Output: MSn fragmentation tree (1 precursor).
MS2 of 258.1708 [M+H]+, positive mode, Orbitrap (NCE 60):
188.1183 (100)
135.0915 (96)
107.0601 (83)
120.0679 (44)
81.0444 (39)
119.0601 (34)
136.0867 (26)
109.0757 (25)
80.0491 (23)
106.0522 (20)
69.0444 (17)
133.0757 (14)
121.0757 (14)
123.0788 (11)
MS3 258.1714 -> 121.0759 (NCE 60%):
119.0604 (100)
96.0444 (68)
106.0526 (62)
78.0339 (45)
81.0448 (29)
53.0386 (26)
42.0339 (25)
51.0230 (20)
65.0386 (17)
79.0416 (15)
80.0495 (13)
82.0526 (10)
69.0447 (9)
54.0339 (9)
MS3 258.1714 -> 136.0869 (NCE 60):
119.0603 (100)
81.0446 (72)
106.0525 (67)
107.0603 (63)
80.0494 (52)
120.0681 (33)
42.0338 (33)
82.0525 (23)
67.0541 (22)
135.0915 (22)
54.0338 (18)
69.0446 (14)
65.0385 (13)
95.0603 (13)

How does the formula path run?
C14H20N5+ -(C7H11N3)-> C7H9N2+
C14H20N5+ -(C7H10N2)-> C7H10N3+
{"formula": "C14H19N5", "smiles": "Cc1cnc(C)c(N2CCC(c3ncc[nH]3)CC2)n1"}
